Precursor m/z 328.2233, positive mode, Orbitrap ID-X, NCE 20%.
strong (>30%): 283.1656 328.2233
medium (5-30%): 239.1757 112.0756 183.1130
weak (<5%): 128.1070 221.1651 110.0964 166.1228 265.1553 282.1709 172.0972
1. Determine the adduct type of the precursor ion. [M+H]+
2. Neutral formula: C16H29N3O4
3. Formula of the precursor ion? C16H30N3O4+
4. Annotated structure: CN(C)C(=O)N1CCC(C(=O)N2CC(CO)OC(C)(C)C2)CC1
